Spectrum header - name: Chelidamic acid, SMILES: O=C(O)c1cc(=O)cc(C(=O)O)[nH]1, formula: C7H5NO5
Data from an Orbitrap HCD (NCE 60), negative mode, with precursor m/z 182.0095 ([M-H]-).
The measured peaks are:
+++, over 30% | 94.0294 [C5H4NO-], 41.0029, 68.0137
++, 5 to 30% | 66.0344 [C4H4N-], 41.9981, 52.0189, 65.9981, 40.0188
